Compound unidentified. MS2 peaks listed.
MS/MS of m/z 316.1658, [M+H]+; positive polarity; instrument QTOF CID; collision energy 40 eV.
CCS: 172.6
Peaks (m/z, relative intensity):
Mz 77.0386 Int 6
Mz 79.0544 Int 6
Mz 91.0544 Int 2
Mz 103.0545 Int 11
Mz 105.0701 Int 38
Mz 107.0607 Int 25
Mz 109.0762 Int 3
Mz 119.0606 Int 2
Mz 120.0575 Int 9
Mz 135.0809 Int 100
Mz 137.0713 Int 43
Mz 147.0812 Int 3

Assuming [M+H]+, what neutral mass results? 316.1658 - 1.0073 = 315.1585 Da.
Accurate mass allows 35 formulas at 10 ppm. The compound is C17H21N3O3 (+0.7 ppm, 9 rings plus double bonds).
Assigned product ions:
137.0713 C7H9N2O+, loss of C10H13NO2
135.0809 C9H11O+, loss of C8H11N3O2
107.0607 C6H7N2+, loss of C11H15NO3
105.0701 C8H9+, loss of C9H13N3O3
103.0545 C8H7+, loss of C9H15N3O3
Matched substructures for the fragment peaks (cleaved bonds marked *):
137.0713 *Cn1cc2c(n1)CCOC2
135.0809 *CCc1ccc(OC)cc1
105.0701 *CCc1ccc(*)cc1
103.0545 *CCc1ccc(*)cc1
The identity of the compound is COc1ccc(CCNC(=O)Cn2cc3c(n2)CCOC3)cc1, formula C17H21N3O3.
